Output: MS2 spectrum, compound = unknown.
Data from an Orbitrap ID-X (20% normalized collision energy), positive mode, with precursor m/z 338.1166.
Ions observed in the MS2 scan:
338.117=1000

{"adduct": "[M+H]+", "neutral_mass": "337.1096", "precursor_ion": "C15H20N3O4S+", "formula": "C15H19N3O4S", "rdbe": "8", "smiles": "Cc1ccc(S(=O)(=O)Nc2cc(C(C)(C)C)[nH]n2)cc1C(=O)O", "name": "5-[(3-tert-butyl-1H-pyrazol-5-yl)sulfamoyl]-2-methylbenzoic acid"}
